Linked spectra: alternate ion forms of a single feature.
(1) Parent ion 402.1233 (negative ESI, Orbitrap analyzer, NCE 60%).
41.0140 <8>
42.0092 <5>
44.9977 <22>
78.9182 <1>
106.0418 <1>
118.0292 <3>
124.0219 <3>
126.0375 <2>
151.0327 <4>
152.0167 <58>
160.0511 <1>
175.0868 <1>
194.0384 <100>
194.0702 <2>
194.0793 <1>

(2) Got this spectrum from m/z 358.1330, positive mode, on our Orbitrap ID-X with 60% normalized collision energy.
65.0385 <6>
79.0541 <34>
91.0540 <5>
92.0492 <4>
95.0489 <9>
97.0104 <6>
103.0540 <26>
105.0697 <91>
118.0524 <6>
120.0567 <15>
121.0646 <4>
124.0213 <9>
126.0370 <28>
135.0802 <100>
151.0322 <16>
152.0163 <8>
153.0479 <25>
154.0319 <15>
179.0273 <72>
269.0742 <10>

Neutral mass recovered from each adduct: 357.1251 from 402.1233 as [M+HCOO]-; 357.1257 from 358.1330 as [M+H]+.
{"formula": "C17H19N5O2S", "fragments": "from the [M+HCOO]- precursor, 152.0167 C7H6NOS-", "smiles": "Cc1c(C)sc(-n2cnnn2)c1C(=O)NCCc1ccc(OC)cc1"}
